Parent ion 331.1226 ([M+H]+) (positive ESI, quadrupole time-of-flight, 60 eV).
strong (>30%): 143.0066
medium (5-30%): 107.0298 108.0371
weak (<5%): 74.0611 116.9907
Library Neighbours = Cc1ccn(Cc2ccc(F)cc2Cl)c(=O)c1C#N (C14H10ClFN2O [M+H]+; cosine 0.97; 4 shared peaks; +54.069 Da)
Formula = C15H20ClFN2O3
Fragments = 143.0066 C7H5ClF+; 108.0371 C7H5F+; 107.0298 C7H4F+
Smiles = CN(CC(=O)O)CC1CN(Cc2ccc(Cl)c(F)c2)CCO1
